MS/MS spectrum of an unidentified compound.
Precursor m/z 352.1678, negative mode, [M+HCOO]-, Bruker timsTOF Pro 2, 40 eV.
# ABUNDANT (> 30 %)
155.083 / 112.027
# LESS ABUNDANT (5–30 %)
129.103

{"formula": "C16H22FN3O2", "smiles": "CNC(=O)C(NC(=O)NC1CC1c1ccc(F)cc1)C(C)C"}
